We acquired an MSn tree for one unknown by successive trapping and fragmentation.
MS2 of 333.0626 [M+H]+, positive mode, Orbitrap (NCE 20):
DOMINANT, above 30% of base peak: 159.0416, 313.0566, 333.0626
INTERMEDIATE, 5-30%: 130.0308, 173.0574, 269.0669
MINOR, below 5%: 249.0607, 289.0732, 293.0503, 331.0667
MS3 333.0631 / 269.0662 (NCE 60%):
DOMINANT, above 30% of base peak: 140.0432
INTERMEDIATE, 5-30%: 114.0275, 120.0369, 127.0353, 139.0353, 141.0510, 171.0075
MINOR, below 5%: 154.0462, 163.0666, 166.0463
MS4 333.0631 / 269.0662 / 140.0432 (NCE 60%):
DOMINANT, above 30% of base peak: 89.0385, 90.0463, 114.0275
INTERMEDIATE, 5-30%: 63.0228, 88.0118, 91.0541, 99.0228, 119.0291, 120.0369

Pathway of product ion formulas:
C12H12F3N4O2S+, minus CHFO2 gives C11H11F2N4S+, minus C3H5N4S gives C8H6F2+
Which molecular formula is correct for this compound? C12H11F3N4O2S. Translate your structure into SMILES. COC(=O)Nc1nc(SCc2cccc(C(F)(F)F)c2)n[nH]1. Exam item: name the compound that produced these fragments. methyl 5-{[3-(trifluoromethyl)benzyl]sulfanyl}-4H-1,2,4-triazol-3-ylcarbamate.
